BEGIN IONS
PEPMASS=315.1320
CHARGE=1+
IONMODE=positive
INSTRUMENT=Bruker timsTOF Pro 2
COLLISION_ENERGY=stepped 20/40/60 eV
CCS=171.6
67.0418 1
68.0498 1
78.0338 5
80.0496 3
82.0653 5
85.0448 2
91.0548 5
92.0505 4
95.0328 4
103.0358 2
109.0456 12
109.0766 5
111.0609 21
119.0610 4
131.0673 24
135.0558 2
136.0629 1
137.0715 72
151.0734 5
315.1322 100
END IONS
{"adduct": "[M+H]+", "formula": "C15H17F3N2O2", "fragments": "151.0734 C7H10F3+, 137.0715 C7H9N2O+, 131.0673 C7H9F2+, 111.0609 C7H8F+, 109.0766 C6H9N2+, 91.0548 C7H7+, 82.0653 C5H8N+, 78.0338 C5H4N+", "smiles": "O=C(C1CCCC(C(F)(F)F)C1)N1CCOc2ncccc21", "name": "1-[3-(trifluoromethyl)cyclohexanecarbonyl]-1H,2H,3H-pyrido[2,3-b][1,4]oxazine"}
